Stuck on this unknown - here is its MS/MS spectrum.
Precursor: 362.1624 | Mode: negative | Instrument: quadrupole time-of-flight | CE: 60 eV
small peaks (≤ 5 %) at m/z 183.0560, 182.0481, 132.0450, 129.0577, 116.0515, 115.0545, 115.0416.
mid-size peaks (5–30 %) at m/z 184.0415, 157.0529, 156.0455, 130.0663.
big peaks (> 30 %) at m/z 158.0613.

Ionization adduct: [M-H]-. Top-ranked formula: C20H21N5O2. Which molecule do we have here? 2-(2-oxo-1,2-dihydroquinolin-3-yl)-N-[1-(pyridazin-3-yl)piperidin-3-yl]acetamide. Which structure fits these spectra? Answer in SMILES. c12ccccc1cc(CC(=O)NC1CCCN(c3cccnn3)C1)c(=O)[nH]2.
